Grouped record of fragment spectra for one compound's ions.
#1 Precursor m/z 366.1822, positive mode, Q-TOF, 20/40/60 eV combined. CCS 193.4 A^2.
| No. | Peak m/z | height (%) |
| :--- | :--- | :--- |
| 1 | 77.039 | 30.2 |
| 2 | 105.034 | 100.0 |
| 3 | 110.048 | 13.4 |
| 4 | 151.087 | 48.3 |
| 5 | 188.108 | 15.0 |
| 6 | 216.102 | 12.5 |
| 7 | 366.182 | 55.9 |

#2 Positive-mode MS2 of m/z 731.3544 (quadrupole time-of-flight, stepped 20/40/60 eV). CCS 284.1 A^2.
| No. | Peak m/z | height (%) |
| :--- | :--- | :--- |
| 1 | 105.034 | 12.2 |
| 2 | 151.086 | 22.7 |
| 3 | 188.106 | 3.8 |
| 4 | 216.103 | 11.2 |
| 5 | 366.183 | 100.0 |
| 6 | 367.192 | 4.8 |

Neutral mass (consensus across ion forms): 365.1749 from 366.1822 as [M+H]+; 365.1736 from 731.3544 as [2M+H]+
Question: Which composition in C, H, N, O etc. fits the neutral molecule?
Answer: C21H23N3O3
Question: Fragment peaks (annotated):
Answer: from the [2M+H]+ precursor, 366.183 C21H24N3O3+, 216.103 C13H14NO2+, 188.106 C12H14NO+, 151.086 C8H11N2O+, 105.034 C7H5O+
Question: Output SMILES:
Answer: C(=O)(c1ccccc1)N1CCC(C(=O)N2CC(C)Oc3ncccc32)CC1
